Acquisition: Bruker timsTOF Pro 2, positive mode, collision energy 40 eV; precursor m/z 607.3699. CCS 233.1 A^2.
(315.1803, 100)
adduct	[2M+Na]+
formula	C15H24N4O2
